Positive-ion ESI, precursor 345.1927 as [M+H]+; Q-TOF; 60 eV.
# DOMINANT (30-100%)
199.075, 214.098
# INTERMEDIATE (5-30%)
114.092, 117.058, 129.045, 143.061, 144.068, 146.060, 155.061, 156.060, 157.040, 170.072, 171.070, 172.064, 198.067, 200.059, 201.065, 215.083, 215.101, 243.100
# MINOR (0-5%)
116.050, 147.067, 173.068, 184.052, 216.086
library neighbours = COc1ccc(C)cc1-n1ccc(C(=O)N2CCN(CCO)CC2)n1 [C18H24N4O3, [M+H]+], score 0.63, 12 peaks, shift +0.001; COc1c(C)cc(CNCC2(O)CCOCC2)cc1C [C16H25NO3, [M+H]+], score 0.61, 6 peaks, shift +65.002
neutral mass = 344.1848
candidate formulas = C11H24N10OS (-0.3 ppm), C9H26FN8O3P (+1.4 ppm), C18H24N4O3 (+1.7 ppm), C12H26F2N4O5 (-4.9 ppm); 43 CHNOPSFCl formulas within 10 ppm
formula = C18H24N4O3
fragments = 215.083 C12H11N2O2+; 214.098 C12H12N3O+; 200.059 C11H8N2O2+; 198.067 C11H8N3O+; 172.064 C10H8N2O+; 170.072 C10H8N3+; 144.068 C9H8N2+; 143.061 C9H7N2+
rdbe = 9
smiles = COc1ccc(C)cc1-n1ccc(C(=O)NCCN2CCOCC2)n1
